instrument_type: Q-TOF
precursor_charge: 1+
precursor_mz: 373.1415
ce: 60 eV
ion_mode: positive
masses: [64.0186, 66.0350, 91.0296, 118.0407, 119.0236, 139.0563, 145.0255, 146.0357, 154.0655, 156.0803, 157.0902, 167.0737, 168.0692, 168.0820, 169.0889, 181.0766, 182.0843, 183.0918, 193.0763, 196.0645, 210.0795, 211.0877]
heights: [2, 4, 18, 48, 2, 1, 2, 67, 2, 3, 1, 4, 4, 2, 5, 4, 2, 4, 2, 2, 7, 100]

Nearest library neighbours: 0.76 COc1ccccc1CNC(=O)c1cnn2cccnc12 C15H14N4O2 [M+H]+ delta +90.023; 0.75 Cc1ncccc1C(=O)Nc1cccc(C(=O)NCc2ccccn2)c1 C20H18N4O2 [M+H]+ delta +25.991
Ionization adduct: [M+H]+
Neutral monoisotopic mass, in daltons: 372.1335
Formula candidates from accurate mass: C20H16N6O2 (+2.0 ppm), C16H21FN2O7 (+2.5 ppm), C15H16F4N6O (+5.5 ppm), C22H25ClOS (+7.4 ppm); 106 CHNOPSFCl formulas within 10 ppm
Molecular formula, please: C20H16N6O2
Give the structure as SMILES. Cc1ccc(-c2ccncc2)cc1NC(=O)c1ccnc2c(C(N)=O)cnn12
